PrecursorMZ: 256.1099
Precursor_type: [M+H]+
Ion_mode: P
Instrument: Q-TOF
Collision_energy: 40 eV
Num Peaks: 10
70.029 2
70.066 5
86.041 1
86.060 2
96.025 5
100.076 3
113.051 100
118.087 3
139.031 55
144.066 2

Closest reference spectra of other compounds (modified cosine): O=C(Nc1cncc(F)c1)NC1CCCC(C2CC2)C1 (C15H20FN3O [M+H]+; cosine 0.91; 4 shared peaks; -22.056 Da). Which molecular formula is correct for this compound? C11H14FN3O3. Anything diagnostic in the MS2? 100.076 = methylene-morpholinium. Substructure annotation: alcohol; urea; pyridine; morpholine; aryl fluoride. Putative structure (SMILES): O=C(Nc1ccncc1F)N1CCOCC1CO.
